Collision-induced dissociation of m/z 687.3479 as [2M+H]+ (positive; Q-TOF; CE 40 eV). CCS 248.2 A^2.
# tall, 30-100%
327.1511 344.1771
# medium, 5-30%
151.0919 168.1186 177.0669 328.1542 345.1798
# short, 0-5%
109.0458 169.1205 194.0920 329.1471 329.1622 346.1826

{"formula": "C19H22FN3O2", "fragments": "344.1771 C19H23FN3O2+, 194.0920 C9H12N3O2+, 168.1186 C10H15FN+, 151.0919 C10H12F+", "smiles": "CC(C)(CNC(=O)NCc1cccc(C(N)=O)c1)c1ccc(F)cc1", "name": "3-[({[2-(4-fluorophenyl)-2-methylpropyl]carbamoyl}amino)methyl]benzamide"}
